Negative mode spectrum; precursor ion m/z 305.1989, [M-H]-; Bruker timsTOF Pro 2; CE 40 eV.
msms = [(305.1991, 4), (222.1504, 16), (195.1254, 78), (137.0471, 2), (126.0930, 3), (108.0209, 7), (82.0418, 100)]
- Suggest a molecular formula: C16H26N4O2
- Translate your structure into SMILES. CC(C)CC(NC(=O)C1CCCCC1)C(=O)Nc1cc[nH]n1
